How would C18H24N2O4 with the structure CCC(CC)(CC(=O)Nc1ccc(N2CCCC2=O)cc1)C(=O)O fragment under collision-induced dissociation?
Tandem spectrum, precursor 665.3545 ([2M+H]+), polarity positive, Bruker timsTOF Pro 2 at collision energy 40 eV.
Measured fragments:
Dominant [> 30 %]: 315.171 [C18H23N2O3+] 287.176 [C17H23N2O2+] 333.182 [C18H25N2O4+]. Intermediate [5–30 %]: 177.103 [C10H13N2O+]. Minor [≤ 5 %]: 203.082 [C11H11N2O2+].
